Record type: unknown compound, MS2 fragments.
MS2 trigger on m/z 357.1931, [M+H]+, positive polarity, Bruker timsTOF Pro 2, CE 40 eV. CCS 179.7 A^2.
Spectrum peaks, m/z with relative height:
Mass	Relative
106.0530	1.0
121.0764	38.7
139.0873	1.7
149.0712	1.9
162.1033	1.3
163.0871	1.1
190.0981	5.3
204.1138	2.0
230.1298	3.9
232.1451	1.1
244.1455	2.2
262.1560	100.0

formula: C19H24N4O3
smiles: COC1CC(COc2cccnc2)N(C(=O)c2cc(N(C)C)ccn2)C1
name: 2-[(2S,4R)-4-methoxy-2-[(pyridin-3-yloxy)methyl]pyrrolidine-1-carbonyl]-N,N-dimethylpyridin-4-amine
